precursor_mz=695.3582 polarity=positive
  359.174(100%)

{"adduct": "[2M+Na]+", "neutral_mass": "336.1838", "formula": "C21H24N2O2", "fragments": "359.174 C21H24N2NaO2+", "instrument": "Bruker timsTOF Pro 2", "collision_energy": "20 eV", "ccs": "280.8"}
